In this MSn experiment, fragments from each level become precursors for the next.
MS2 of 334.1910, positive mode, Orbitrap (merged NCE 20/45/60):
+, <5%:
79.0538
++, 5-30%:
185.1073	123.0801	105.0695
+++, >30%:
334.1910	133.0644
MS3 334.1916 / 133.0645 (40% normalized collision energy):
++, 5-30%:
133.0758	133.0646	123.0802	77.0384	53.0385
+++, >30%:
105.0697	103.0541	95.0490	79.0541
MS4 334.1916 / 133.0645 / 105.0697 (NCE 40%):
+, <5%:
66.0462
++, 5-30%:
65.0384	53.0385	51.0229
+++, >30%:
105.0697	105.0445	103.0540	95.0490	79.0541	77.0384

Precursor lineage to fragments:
C21H24N3O+, minus C12H15N3 gives C9H9O+, minus CO gives C8H9+
{"adduct": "[M+H]+", "formula": "C21H23N3O", "smiles": "Cc1ccc(C(=O)N2CCCC(c3nc4ccccc4[nH]3)C2)cc1C"}
